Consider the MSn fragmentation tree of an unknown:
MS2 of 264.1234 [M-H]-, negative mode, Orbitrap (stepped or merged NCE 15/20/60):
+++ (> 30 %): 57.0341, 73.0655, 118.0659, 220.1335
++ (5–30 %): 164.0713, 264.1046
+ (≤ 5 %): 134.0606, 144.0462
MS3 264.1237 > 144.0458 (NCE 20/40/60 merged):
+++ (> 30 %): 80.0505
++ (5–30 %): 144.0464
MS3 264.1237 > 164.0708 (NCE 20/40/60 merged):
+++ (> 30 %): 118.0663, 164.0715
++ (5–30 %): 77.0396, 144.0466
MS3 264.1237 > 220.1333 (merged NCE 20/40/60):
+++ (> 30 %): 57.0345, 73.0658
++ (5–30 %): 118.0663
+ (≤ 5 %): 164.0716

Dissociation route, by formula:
C14H18NO4- -(C5H12O3)-> C9H6NO-
C14H18NO4- -(C5H8O2)-> C9H10NO2-
C14H18NO4- -(CO2)-> C13H18NO2-
{"formula": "C14H19NO4", "smiles": "CN(C(=O)OC(C)(C)C)C(C(=O)O)c1ccccc1", "name": "boc-d-n-me-phg-oh"}
